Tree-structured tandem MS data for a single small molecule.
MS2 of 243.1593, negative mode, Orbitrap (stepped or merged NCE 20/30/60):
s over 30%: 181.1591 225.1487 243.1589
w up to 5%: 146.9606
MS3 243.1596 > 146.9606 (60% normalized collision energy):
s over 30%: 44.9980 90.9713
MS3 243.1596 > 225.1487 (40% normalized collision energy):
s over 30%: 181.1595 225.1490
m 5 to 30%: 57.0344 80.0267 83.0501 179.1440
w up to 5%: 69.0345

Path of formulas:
C13H23O4- -(H2O)-> C13H21O3-
Adduct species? [M-H]-. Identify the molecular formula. C13H24O4. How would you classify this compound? Fatty acids and conjugates. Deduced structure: O=C(O)CCCCCCCCCCCC(=O)O. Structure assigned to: Tridecanedioic acid. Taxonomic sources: Arabidopsis thaliana.
